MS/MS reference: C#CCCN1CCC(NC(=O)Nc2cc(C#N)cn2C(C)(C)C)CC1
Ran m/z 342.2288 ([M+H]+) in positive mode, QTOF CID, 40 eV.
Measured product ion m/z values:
179.118; 94 <C10H15N2O+>
151.087; 3 <C8H11N2O+>
139.087; 100 <C7H11N2O+>
136.112; 17 <C9H14N+>
134.097; 4 <C9H12N+>
134.035; 37 <C6H4N3O+>
108.082; 5 <C7H10N+>
108.056; 23 <C5H6N3+>
94.066; 4 <C6H8N+>
82.065; 5 <C5H8N+>
81.045; 3 <C4H5N2+>
CCS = 192.5
